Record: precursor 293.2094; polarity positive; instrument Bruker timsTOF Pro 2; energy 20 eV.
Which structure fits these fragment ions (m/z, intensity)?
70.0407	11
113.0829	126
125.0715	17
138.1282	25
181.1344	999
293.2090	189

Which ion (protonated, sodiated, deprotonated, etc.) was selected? [M+H]+
Determine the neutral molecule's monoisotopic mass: 292.2012
What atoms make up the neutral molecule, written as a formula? C14H24N6O
Major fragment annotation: 181.1344 C10H17N2O+; 113.0829 C4H9N4+
Elucidated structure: C(C(=C)C)N1CCC(NC(=O)N(C)Cc2nnc[nH]2)CC1
